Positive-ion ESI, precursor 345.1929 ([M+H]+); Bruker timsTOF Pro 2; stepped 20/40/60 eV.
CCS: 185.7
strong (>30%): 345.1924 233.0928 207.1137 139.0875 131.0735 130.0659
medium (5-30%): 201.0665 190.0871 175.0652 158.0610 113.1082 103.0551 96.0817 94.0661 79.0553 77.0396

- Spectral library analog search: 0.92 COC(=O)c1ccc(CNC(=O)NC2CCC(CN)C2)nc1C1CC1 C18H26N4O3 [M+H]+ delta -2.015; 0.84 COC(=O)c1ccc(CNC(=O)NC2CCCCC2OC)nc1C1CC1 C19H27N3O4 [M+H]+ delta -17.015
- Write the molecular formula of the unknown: C18H24N4O3
- Note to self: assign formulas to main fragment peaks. 233.0928 C12H13N2O3+, 207.1137 C11H15N2O2+, 190.0871 C11H12NO2+, 158.0610 C10H8NO+, 139.0875 C7H11N2O+, 131.0735 C9H9N+, 130.0659 C9H8N+, 113.1082 C6H13N2+
- Write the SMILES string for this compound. COC(=O)c1ccc(CNC(=O)NCC23CC(CN2)C3)nc1C1CC1
